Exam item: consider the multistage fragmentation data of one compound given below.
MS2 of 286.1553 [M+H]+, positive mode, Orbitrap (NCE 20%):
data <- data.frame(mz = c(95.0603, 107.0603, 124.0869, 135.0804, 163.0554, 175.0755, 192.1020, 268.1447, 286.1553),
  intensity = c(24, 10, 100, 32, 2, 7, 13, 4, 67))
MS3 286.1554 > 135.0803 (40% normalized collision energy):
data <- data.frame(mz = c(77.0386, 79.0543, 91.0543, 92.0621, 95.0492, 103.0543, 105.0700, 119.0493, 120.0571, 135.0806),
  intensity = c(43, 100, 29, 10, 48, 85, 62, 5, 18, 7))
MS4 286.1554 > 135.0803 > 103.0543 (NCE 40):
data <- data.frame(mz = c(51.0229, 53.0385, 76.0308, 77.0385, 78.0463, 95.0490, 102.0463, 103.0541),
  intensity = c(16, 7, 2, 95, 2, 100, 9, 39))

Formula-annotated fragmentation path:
C16H20N3O2+ -(C7H9N3O)-> C9H11O+ -(CH4O)-> C8H7+
{"formula": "C16H19N3O2", "smiles": "COc1cccc(C(C)C(=O)N2CCc3[nH]ncc3C2)c1"}
